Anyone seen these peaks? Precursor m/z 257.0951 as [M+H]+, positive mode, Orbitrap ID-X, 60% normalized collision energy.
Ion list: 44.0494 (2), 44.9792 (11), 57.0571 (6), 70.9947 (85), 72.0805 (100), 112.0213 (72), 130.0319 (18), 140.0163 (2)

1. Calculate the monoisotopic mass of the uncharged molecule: 256.0882
2. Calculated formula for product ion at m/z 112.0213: C5H6NS+
3. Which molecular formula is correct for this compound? C11H16N2O3S
4. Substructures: carboxylic acid; amide; thiazole
5. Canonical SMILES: CCC(C(=O)O)N(C)C(=O)Cc1csc(C)n1
